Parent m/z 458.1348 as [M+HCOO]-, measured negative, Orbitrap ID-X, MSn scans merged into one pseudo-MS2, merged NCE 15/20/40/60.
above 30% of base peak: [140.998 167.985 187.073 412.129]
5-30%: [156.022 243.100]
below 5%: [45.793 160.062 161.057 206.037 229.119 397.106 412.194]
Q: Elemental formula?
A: C19H20ClN7O2
Q: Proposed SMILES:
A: COc1ccc(Cl)cc1NC(=O)C1CCCN(c2cc(-n3cncn3)ncn2)C1
